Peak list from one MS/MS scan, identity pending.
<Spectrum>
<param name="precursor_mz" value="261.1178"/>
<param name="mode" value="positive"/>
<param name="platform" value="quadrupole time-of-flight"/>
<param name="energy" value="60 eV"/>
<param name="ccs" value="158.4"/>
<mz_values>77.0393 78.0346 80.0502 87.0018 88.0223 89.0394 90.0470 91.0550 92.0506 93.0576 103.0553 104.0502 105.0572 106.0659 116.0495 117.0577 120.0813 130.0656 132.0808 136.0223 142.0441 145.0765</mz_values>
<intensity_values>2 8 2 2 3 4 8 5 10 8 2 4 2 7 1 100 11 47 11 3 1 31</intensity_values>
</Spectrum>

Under [M+H]+, neutral M equals 261.1178 - 1.0073 = 260.1105 Da.
Considering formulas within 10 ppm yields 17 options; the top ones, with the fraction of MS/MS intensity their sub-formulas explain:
C13H16N4S +3.7 ppm, 100%
C15H14F2N2 -7.6 ppm, 97%
C15H17ClN2 +9.6 ppm, 97%
Note: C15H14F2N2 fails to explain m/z 87.0018, but C13H16N4S accounts for it as C2H3N2S+.
C13H16N4S explains the most fragment signal, so it is taken as the formula (+3.7 ppm, 8 rings plus double bonds).
Fragment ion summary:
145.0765 C9H9N2+, loss of C4H8N2S
132.0808 C9H10N+, loss of C4H7N3S
130.0656 C9H8N+, loss of C4H9N3S
120.0813 C8H10N+, loss of C5H7N3S
117.0577 C8H7N+, loss of C5H10N3S
93.0576 C6H7N+, loss of C7H10N3S
92.0506 C6H6N+, loss of C7H11N3S
90.0470 C7H6+, loss of C6H11N4S
78.0346 C5H4N+, loss of C8H13N3S
Answer: C13H16N4S, CCc1nsc(N2CCC(c3ccccn3)C2)n1
